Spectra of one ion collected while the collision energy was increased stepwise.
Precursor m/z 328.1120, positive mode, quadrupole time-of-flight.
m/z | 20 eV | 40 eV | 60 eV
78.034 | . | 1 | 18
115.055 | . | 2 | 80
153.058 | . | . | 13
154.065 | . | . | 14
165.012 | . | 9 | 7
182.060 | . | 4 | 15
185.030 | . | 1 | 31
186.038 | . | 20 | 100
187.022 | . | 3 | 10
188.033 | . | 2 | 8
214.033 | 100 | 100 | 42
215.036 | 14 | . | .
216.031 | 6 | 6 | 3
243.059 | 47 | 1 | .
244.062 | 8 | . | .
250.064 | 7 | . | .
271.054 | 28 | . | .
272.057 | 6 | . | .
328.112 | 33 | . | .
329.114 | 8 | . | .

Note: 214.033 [C12H8NOS+] is the top peak at low CE, replaced by 186.038 [C11H8NS+] once the energy is high.
Q: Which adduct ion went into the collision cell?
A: [M+H]+
Q: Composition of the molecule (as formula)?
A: C17H17N3O2S
Q: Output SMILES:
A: C=CCNC(=O)CNC(=O)c1cccnc1Sc1ccccc1
